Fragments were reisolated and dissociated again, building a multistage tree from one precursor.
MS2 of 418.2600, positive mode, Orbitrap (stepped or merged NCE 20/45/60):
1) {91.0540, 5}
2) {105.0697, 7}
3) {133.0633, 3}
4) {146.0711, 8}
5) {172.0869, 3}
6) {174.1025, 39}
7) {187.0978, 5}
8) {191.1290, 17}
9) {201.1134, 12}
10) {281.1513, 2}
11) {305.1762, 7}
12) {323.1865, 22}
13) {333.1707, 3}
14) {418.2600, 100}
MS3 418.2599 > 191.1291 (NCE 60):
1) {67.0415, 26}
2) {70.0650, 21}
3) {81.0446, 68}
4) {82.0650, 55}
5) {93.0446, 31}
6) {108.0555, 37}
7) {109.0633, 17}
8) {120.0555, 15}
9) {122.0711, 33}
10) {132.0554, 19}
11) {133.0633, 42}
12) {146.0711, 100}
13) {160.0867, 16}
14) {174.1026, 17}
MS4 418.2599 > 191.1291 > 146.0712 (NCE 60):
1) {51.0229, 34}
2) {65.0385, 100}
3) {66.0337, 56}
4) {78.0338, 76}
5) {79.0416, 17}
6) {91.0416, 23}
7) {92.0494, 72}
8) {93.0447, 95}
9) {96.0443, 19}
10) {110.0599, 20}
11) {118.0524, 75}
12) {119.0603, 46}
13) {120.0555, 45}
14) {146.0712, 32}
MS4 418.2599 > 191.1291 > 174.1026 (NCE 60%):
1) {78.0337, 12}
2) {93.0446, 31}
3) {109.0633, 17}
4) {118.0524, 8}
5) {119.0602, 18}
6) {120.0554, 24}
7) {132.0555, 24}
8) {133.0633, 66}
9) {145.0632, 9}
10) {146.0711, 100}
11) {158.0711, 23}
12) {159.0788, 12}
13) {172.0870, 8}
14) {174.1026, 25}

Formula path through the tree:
C25H32N5O+ -(C15H17NO)-> C10H15N4+ -(C2H7N)-> C8H8N3+
C25H32N5O+ -(C15H17NO)-> C10H15N4+ -(H3N)-> C10H12N3+
1. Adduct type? [M+H]+
2. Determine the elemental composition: C25H31N5O
3. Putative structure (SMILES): O=C(CCc1ccccc1)N1CCCC2(C1)Nc1cccnc1N=C2NC1CCCC1
